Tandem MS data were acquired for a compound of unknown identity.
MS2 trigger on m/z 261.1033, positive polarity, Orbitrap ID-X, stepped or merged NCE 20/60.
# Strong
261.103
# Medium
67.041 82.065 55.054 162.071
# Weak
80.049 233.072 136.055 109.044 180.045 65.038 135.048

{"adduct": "[M+H]+", "formula": "C14H13FN2O2", "smiles": "Cc1cc(F)c(C(=O)O)cc1-n1cnc(C2CC2)c1", "name": "5-(4-cyclopropyl-1H-imidazol-1-yl)-2-fluoro-4-methylbenzoic acid"}
